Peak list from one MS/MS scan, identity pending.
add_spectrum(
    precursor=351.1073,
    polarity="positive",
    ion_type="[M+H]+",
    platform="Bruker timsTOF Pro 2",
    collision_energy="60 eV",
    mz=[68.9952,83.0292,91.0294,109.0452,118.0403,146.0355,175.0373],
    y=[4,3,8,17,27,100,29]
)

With [M+H]+ as the ion type, we get M = 351.1073 - 1.0073 = 350.1000.
Candidate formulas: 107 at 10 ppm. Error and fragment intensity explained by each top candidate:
C11H11FN10O3 +0.2 ppm, 100%
C13H14F4N4O3 -0.5 ppm, 100%
C9H13F3N10S +0.8 ppm, 100%
C17H17F2N2O2P +1.3 ppm, 100%
C16H13F3N4O2 +2.8 ppm, 100%
Fragment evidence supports C16H13F3N4O2 and C11H11FN10O3 equally; accepted formula C16H13F3N4O2 at +2.8 ppm with RDBE 11.
Top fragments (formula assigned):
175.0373 C8H6F3O+, loss of C8H8N4O
118.0403 C6H4N3+, loss of C10H10F3NO2
68.9952 CF3+, loss of C15H14N4O2
Each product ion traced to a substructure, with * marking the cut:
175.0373 *Cc1ccc(OC(F)(F)F)cc1
118.0403 *c1cnn2cccnc12
68.9952 *C(F)(F)F
With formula C16H13F3N4O2, the structure that explains the spectrum is CN(Cc1ccc(OC(F)(F)F)cc1)C(=O)c1cnn2cccnc12.
